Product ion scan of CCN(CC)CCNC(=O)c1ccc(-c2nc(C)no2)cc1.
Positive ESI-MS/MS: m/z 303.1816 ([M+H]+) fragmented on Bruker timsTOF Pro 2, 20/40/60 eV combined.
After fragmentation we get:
Tall (> 30 %): 230.0930 187.0507 303.1822 103.0182
Medium (5–30 %): 159.0558 147.0684 104.0257 174.0553 75.0229 90.0342 146.0241 74.0964
Short (≤ 5 %): 132.0213 130.0292 118.0292 100.1125 173.0714 83.0241
Ion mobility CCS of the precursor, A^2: 179.3
